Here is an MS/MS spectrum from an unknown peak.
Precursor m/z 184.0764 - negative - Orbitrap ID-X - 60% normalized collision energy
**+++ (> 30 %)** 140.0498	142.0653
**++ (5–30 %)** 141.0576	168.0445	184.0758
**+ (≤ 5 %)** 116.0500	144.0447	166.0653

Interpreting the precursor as [M-H]- gives M = 184.0764 + 1.0073, i.e. 185.0837 Da.
A 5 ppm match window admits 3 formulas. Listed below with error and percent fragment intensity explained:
C12H11NO -2.1 ppm, 100%
C4H13ClFN5 -3.6 ppm, 14%
C7H11F4N +4.9 ppm, 0%
Assigning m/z 142.0653 as C10H8N- works for C12H11NO; the same peak has no subformula in C4H13ClFN5.
Fragment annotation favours C12H11NO, with a -2.1 ppm error and RDBE of 8.
Key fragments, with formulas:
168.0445 C11H6NO-, loss of CH4
166.0653 C12H8N-, loss of water (H2O)
142.0653 C10H8N-, loss of C2H2O
141.0576 C10H7N-, loss of C2H3O
140.0498 C10H6N-, loss of C2H4O
Q: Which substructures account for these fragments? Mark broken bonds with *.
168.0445 *C(=O)C=Cc1c[nH]c2ccccc12
142.0653 *C=Cc1c[nH]c2ccccc12
141.0576 *C=Cc1c[nH]c2ccccc12
140.0498 *C=Cc1c[nH]c2ccccc12
Verdict: CC(=O)C=Cc1c[nH]c2ccccc12 (formula C12H11NO).
